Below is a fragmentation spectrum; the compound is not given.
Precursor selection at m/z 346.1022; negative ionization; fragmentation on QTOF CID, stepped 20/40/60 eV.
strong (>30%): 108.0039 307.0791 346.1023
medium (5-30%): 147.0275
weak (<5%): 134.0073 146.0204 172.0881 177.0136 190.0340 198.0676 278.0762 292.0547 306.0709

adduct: [M-H]-
formula: C20H17N3OS
smiles: C#CCSc1cccc(C(=O)Nc2nn(-c3ccccc3)cc2C)c1
